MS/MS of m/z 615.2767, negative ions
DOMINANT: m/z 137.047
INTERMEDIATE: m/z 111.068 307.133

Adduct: [2M-H]-
Formula: C13H20N6OS
Fragments: 307.133 C13H19N6OS-; 111.068 C4H7N4-
Groups: urea, thiazole
Smiles: CCCc1nc(NC(=O)NCCc2nnc[nH]2)sc1CC
Instrument: Bruker timsTOF Pro 2
Collision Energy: 40 eV
Ccs: 245.5
